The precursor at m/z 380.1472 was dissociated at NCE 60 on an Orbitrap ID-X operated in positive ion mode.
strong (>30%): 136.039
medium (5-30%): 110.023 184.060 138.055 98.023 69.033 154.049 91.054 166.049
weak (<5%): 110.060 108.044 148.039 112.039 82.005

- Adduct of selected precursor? [M+H]+
- What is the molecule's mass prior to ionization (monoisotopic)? 379.1420
- What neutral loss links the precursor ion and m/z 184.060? C14H12O
- what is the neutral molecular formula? C22H21NO5
- What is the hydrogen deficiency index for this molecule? 13
- Proposed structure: N1(C(CO)(CO)CO)C(=O)C2C3c4ccccc4C(c4ccccc43)C2C1=O
